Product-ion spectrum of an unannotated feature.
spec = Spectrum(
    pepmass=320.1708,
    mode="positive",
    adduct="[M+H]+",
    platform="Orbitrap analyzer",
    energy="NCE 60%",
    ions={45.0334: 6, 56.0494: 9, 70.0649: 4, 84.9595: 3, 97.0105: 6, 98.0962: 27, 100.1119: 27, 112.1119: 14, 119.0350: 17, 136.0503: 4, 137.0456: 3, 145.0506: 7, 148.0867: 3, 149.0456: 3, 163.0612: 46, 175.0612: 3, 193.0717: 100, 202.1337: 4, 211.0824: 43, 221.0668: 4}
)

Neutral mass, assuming [M+H]+: 320.1708 - 1.0073 = 319.1635 Da.
We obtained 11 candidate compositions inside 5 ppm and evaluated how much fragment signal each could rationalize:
C10H22ClN9O -0.2 ppm, 56%
C9H22N9O2P +0.4 ppm, 30%
C13H23F2N5S -2.2 ppm, 41%
C15H21N5O3 -2.9 ppm, 97%
Looks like C15H21N5O3 is the answer: fragments fit, -2.9 ppm, RDBE 8.
Explained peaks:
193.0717 C8H9N4O2+, loss of C7H13NO
163.0612 C7H7N4O+, loss of C8H15NO2
119.0350 C5H3N4+, loss of C10H19NO3
100.1119 C6H14N+, loss of C9H8N4O3
98.0962 C6H12N+, loss of C9H10N4O3
Annotated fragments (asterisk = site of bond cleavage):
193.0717 *Cn1cnc2c(cnn2CCO)c1=O
100.1119 *N1CCC(C)CC1
98.0962 *N1CCC(C)CC1
Output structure CC1CCN(C(=O)Cn2cnc3c(cnn3CCO)c2=O)CC1, formula C15H21N5O3.
